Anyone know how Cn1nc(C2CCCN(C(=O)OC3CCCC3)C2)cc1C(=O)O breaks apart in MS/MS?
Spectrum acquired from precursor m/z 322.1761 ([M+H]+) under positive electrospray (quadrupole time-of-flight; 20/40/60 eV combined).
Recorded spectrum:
strong (>30%): 139.0505 210.1243
medium (5-30%): 70.0652 141.0663 193.0975 236.1033 254.1138
weak (<5%): 95.0606 165.0666 181.0975 208.1082 322.1765
